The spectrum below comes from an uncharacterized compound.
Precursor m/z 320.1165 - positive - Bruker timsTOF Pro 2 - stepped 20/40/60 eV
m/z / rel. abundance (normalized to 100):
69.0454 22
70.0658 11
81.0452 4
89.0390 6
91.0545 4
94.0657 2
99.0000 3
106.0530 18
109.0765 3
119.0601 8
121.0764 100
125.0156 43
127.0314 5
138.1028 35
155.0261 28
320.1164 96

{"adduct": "[M+H]+", "formula": "C16H18ClN3O2", "name": "2-(2-chloro-6-methoxyphenyl)-1-[2-(1H-imidazol-2-yl)pyrrolidin-1-yl]ethan-1-one", "smiles": "COc1cccc(Cl)c1CC(=O)N1CCCC1c1ncc[nH]1"}
